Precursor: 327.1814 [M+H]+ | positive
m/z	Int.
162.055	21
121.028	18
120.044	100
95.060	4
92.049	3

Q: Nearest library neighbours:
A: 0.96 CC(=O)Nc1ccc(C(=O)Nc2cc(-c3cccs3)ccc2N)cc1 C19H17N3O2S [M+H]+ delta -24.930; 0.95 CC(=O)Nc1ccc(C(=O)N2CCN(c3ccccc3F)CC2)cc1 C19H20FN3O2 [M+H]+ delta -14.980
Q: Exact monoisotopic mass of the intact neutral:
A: 326.1743
Q: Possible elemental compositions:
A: C18H22N4O2 (-0.5 ppm), C15H23FN4O3 (-4.0 ppm), C11H19FN10O (+4.3 ppm); 17 CHNOPSFCl formulas within 5 ppm
Q: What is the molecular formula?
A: C18H22N4O2
Q: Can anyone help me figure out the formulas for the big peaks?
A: 162.055 C9H8NO2+, 120.044 C7H6NO+, 95.060 C5H7N2+, 92.049 C6H6N+
Q: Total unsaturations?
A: 10
Q: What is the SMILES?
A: CC(=O)Nc1ccc(C(=O)N2CCCC(c3cnn(C)c3)C2)cc1
Q: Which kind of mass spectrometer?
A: Orbitrap ID-X
Q: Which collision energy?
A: NCE 60%
